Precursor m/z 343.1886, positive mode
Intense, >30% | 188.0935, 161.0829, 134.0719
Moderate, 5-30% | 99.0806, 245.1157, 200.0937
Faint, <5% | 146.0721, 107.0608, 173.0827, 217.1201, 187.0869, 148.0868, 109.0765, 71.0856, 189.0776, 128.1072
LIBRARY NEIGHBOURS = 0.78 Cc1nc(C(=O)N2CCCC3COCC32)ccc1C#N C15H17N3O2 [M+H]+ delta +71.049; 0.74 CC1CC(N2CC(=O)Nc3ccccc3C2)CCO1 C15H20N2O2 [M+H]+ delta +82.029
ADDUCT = [M+H]+
NEUTRAL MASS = 342.1804
FORMULA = C17H22N6O2
FRAGMENTS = 245.1157 C11H13N6O+; 200.0937 C10H10N5+; 188.0935 C9H10N5+; 134.0719 C7H8N3+; 99.0806 C6H11O+
SMILES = Cc1cc(C)n2ncc(-c3noc(CNC(=O)CC(C)(C)C)n3)c2n1
INSTRUMENT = Bruker timsTOF Pro 2
COLLISION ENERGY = 40 eV
CCS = 179.7
